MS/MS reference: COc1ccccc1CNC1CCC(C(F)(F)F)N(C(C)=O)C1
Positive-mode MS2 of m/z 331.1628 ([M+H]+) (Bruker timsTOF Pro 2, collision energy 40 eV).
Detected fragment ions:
high (>30%): [91.0546 [C7H7+]; 121.0652 [C8H9O+]]
mid (5-30%): [93.0706]
CCS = 173.5
